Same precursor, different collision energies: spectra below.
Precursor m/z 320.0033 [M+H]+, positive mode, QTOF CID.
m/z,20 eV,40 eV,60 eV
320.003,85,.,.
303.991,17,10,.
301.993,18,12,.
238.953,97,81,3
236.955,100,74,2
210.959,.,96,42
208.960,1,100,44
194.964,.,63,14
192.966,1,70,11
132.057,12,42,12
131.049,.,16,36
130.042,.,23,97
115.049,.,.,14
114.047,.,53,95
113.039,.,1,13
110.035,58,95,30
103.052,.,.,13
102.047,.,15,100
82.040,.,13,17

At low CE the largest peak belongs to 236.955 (C10H6BrO2+); by high CE, 102.047 (C8H6+) is largest.
fragments	301.993 C13H9BrN3O+, 236.955 C10H6BrO2+, 208.960 C9H6BrO+, 192.966 C9H6Br+, 132.057 C7H6N3+, 130.042 C7H4N3+, 114.047 C9H6+, 113.039 C9H5+
formula	C13H10BrN3O2
smiles	O=C(Nc1cc[nH]n1)C1=Cc2cc(Br)ccc2OC1
